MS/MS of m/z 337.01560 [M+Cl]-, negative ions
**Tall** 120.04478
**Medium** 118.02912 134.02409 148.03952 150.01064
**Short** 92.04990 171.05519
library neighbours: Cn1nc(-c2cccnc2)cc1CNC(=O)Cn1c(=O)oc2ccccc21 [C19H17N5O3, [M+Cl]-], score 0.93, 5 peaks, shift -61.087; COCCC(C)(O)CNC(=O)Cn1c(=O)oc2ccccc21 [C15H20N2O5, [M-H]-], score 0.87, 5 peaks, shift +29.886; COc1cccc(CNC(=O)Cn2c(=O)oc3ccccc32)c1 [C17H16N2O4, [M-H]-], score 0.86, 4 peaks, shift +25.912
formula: C15H11ClN2O3
fragments: 134.02409 C7H4NO2-, 92.04990 C6H6N-
class: Organoheterocyclic compounds > Benzoxazoles
smiles: O=C(Cn1c(=O)oc2ccccc21)Nc1ccc(Cl)cc1
name: N-(4-Chloro-phenyl)-2-(2-oxo-benzooxazol-3-yl)-acetamide
instrument: Orbitrap ID-X
collision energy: NCE 60
